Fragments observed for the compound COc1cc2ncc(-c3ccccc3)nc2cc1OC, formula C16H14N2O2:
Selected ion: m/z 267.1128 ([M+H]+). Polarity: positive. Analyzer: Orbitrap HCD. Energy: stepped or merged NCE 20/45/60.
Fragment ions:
# S, over 30%
223.087 [C14H11N2O+] 267.113 [C16H15N2O2+]
# M, 5 to 30%
194.084 [C13H10N2+] 206.084 [C14H10N2+] 251.082 [C15H11N2O2+]
# W, up to 5%
145.040 [C8H5N2O+] 196.076 222.079 [C14H10N2O+]
